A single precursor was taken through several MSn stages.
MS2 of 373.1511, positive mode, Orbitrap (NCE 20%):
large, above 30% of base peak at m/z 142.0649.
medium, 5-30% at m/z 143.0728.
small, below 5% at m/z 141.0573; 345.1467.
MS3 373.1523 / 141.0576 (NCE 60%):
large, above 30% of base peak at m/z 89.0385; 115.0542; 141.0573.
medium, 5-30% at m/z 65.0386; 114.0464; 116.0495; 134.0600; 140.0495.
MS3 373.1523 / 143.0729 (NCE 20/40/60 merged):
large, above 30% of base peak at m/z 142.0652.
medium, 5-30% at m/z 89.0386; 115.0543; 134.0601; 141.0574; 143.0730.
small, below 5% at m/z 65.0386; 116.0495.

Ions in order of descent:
C19H17N8O+, minus C9H10N7O gives C10H7N+
C19H17N8O+, minus C9H8N7O gives C10H9N+
adduct: [M+H]+
formula: C19H16N8O
smiles: c12ncc(-c3cnn(CCO)c3)nc1n(Cc1ccc3ncccc3c1)nn2
